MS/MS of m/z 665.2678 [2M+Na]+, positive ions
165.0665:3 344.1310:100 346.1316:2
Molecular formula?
C17H23NO3S
Instrument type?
Bruker timsTOF Pro 2
Which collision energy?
60 eV
Collision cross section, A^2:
248.4
